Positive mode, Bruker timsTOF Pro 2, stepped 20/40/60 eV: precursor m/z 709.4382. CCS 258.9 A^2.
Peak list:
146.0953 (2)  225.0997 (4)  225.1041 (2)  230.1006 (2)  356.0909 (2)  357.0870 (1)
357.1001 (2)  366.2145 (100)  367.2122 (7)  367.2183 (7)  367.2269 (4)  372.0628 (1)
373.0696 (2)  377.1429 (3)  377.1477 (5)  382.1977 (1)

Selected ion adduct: [2M+Na]+
If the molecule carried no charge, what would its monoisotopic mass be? 343.2260
Elemental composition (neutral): C20H29N3O2
Q: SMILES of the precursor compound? CC(CNC(=O)N1CCOCC1CC1CC1)N1CCc2ccccc21
